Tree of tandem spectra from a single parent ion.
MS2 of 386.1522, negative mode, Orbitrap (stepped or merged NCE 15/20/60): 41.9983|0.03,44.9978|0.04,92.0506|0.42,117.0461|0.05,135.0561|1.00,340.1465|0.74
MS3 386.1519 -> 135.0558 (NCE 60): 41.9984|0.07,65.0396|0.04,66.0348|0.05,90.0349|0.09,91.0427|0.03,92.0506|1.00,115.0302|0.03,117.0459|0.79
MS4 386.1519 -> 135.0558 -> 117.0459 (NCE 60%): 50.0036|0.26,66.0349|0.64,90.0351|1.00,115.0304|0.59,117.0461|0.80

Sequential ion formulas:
C20H21FN3O4- -(C13H14FNO3)-> C7H7N2O- -(H2O)-> C7H5N2-
1. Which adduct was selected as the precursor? [M+HCOO]-
2. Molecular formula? C19H20FN3O2
3. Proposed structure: NC(=O)c1ccc(NC(=O)N2CCCC2Cc2ccc(F)cc2)cc1
